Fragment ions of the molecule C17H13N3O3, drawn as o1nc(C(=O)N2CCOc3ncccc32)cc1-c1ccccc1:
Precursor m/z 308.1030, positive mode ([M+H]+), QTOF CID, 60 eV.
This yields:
big peaks (over 30%): 77.0399; 89.0400; 105.0346; 116.0504
mid-size peaks (5 to 30%): 93.0457; 114.0472; 121.0406; 172.0399
